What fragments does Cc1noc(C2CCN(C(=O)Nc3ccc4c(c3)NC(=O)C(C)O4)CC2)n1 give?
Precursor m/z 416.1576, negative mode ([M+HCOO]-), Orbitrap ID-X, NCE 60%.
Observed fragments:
|mz|Intensity %|assignment|
|-----|-----|-----|
|148.027|100||
|203.046|46|C10H7N2O3-|
|149.035|33|C7H5N2O2-|
|175.051|27|C9H7N2O2-|
|160.040|25|C9H6NO2-|
|41.998|16|CNO-|
|152.082|14|C7H10N3O-|
|166.098|11|C8H12N3O-|
